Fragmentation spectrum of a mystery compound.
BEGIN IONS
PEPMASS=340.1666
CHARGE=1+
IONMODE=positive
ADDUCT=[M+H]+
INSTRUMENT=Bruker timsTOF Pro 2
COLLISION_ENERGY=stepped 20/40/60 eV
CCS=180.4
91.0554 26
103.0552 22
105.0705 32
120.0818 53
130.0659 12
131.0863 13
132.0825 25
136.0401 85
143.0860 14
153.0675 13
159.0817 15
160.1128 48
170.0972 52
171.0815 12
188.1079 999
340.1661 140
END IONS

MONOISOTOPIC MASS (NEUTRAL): 339.1583. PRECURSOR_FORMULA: C19H22N3O3+. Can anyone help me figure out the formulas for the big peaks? 188.1079 C12H14NO+; 136.0401 C7H6NO2+; 120.0818 C8H10N+. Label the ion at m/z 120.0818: C8H10N+. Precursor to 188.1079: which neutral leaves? C7H8N2O2. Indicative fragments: 91.0554 = benzyl/tropylium. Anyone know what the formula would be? C19H21N3O3. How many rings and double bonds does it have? 11. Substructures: amide; lactam; benzene ring; pyridine. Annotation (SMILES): Cc1ccc(C(=O)NC(CN2CCCC2=O)c2ccccc2)c(=O)[nH]1.
